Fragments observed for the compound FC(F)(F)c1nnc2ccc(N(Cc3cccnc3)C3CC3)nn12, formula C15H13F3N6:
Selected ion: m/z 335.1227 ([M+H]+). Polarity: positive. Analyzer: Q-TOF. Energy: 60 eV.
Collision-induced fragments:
92.0500 460 C6H6N+
93.0578 999
106.0651 39
117.0579 38
118.0654 40 C8H8N+
119.0609 55 C7H7N2+
141.0261 53
215.0550 32
